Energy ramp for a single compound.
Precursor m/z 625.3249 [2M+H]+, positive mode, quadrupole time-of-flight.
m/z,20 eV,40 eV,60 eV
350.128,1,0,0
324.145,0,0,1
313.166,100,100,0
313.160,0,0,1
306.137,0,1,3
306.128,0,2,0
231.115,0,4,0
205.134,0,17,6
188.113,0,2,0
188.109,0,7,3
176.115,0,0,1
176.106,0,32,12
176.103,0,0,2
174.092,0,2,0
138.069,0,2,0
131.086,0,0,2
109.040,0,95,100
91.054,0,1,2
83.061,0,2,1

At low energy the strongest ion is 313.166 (C17H21N4O2+), but at high energy 109.040 (C5H5N2O+) outgrows it.
1. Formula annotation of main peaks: 313.166 C17H21N4O2+; 205.134 C12H17N2O+; 176.106 C11H14NO+; 109.040 C5H5N2O+
2. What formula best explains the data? C17H20N4O2
3. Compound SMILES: CN1C(=O)CC(CNC(=O)c2cn[nH]c2C)C1c1ccccc1
4. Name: 5-methyl-N-{[(2R,3S)-1-methyl-5-oxo-2-phenylpyrrolidin-3-yl]methyl}-1H-pyrazole-4-carboxamide
